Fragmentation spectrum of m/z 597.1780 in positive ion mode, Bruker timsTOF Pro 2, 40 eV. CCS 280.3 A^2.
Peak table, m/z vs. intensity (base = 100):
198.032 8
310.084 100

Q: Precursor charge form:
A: [2M+Na]+
Q: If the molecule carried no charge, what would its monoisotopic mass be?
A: 287.0940
Q: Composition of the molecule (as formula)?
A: C11H17N3O4S
Q: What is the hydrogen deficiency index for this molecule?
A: 5
